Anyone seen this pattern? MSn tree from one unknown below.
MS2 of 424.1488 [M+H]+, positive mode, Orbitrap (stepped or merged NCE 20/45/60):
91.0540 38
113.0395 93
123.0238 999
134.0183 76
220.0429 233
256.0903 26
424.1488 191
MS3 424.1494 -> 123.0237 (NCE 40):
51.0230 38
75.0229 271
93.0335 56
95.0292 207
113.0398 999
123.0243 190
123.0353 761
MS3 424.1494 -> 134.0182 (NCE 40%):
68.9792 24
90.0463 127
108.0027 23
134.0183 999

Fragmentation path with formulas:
C23H23FN3O2S+ -(C16H19N3OS)-> C7H4FO+
{"formula": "C23H22FN3O2S", "smiles": "O=C(c1ccc(F)cc1)N1CCCN(C(=O)c2csc(Cc3ccccc3)n2)CC1"}
